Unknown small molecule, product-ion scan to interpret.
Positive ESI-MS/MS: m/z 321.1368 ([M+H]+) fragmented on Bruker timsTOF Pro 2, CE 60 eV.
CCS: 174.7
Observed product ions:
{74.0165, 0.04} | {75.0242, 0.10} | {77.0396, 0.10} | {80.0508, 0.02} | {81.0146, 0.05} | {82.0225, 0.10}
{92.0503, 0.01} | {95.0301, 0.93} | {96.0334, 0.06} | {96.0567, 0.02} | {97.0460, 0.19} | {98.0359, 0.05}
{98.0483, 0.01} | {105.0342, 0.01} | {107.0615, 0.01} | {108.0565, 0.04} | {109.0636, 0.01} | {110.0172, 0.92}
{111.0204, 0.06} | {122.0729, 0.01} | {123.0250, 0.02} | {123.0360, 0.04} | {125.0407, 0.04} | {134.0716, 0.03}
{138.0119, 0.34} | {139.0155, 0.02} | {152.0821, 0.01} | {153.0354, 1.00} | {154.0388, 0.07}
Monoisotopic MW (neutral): 320.1285
Precursor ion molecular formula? C15H18FN4O3+
Which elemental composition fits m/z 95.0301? C6H4F+
From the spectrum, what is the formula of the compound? C15H17FN4O3
Degree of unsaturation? 9
Contained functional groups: amide, methoxy, benzene ring, aryl fluoride
Elucidated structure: COc1ccc(F)cc1C(=O)NCC1CCC(c2ncn[nH]2)O1
